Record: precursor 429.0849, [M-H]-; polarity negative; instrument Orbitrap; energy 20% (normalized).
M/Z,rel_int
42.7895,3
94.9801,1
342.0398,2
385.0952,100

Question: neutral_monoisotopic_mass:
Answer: 430.0923
Question: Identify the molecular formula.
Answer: C17H17F3N4O4S
Question: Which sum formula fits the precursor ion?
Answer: C17H16F3N4O4S-
Question: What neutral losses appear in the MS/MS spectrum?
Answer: CO2 (carbon dioxide) to 385.0952
Question: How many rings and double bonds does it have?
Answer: 10
Question: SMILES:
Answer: C(C)(C)n1c(=O)n(C)c(=O)c2c(C(=O)O)c(Cc3c(C(F)(F)F)n[nH]c3C)sc21
